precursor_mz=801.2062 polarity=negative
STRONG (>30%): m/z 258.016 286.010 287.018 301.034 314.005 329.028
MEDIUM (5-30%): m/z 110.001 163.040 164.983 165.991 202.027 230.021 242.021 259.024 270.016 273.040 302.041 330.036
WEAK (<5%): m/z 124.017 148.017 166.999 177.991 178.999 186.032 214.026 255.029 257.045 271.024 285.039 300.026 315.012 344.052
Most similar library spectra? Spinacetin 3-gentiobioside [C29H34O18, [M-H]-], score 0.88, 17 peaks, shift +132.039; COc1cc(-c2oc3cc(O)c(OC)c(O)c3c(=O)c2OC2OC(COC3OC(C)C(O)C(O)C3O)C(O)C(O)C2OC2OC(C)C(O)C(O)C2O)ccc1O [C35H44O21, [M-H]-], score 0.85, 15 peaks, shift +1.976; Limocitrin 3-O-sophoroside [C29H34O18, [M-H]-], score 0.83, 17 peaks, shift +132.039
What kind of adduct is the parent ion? [M-H]-
Anyone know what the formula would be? C34H42O22
Which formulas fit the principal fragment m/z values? 329.028 C16H9O8-; 302.041 C15H10O7-; 301.034 C15H9O7-; 202.027 C11H6O4-; 163.040 C9H7O3-
Which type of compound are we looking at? Flavonoids / Flavonoid glycosides
NP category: Shikimates and Phenylpropanoids > Flavonoids > Flavonols
What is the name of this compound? 3-O-[b-D-Apiofuranosyl-(1-2)-[b-D-glucopyranosyl-(
SMILES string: COc1cc(-c2oc3cc(O)c(OC)c(O)c3c(=O)c2OC2OC(COC3OC(CO)C(O)C(O)C3O)C(O)C(O)C2OC2OCC(O)(CO)C2O)ccc1O
Instrument: Orbitrap ID-X
Collision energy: NCE 60%
